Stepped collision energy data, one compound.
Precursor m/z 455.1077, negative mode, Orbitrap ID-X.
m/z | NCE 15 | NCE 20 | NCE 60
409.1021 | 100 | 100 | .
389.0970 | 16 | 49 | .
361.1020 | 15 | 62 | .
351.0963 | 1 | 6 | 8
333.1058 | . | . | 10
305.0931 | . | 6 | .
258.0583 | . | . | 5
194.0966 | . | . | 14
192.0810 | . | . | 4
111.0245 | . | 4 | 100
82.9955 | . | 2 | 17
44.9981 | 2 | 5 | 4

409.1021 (C22H18FN2O3S-) rules the low-energy spectrum, and 111.0245 (C9H3-) rules the high-energy one.
{"adduct": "[M+HCOO]-", "fragments": "409.1021 C22H18FN2O3S-; 389.0970 C22H17N2O3S-; 361.1020 C21H17N2O2S-; 194.0966 C14H12N-; 111.0245 C9H3-; 82.9955 C4H3S-", "formula": "C22H19FN2O3S", "smiles": "O=C(COc1ccccc1F)Nc1ccc2c(c1)CN(C(=O)c1cccs1)CC2"}
